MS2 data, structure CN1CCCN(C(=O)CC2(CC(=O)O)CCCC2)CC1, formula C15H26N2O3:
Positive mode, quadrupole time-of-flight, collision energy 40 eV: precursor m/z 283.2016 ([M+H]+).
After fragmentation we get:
115.1234	100	C6H15N2+
81.0704	95	C6H9+
95.0860	51	C7H11+
265.1914	39	C15H25N2O2+
109.0653	38	C7H9O+
123.0809	26	C8H11O+
113.1079	22	C6H13N2+
79.0548	21	C6H7+
237.1968	20	C14H25N2O+
87.0923	15	C4H11N2+
194.1180	13	C11H16NO2+
72.0815	9	C4H10N+
180.1387	9	C11H18NO+
105.0704	9	C8H9+
96.0838	9
169.0863	7	C9H13O3+
Collision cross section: 164.3
